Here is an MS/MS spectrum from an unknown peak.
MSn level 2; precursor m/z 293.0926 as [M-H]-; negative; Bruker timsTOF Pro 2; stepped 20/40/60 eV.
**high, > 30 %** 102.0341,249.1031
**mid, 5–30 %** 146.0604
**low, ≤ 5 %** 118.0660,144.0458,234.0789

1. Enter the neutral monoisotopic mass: 294.1004
2. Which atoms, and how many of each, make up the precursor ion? C17H13N2O3-
3. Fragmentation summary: 249.1031 C16H13N2O-, 146.0604 C9H8NO-, 102.0341 C7H4N-
4. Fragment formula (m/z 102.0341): C7H4N-
5. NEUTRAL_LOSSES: CO2 (carbon dioxide) to 249.1031
6. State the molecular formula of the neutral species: C17H14N2O3
7. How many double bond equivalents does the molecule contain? 12
8. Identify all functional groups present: carboxylic acid, amide, nitrile, benzene ring
9. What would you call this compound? 2-[(3-cyanophenyl)formamido]-2-phenylpropanoic acid
10. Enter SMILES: c1ccccc1C(C)(NC(=O)c1cccc(C#N)c1)C(=O)O
